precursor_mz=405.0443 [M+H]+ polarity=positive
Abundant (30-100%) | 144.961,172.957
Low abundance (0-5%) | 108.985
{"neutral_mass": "404.0364", "formula": "C16H18Cl2N2O4S", "fragments": "144.961 C6H3Cl2+, 108.985 C6H2Cl+", "smiles": "O=C(NC1CCS(=O)(=O)C1)C1CCCN1C(=O)c1ccc(Cl)c(Cl)c1", "instrument": "Bruker timsTOF Pro 2", "collision_energy": "60 eV", "ccs": "195.3"}
